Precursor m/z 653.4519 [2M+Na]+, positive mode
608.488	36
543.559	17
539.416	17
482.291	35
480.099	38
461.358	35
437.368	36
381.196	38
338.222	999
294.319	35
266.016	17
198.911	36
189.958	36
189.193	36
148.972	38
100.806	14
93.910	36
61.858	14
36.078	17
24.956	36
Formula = C19H29N3O
Smiles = O=C(CNc1ccccc1N1CCCCC1)NC1CCCCC1
Instrument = Bruker timsTOF Pro 2
Collision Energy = 20/40/60 eV combined
Ccs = 259.9
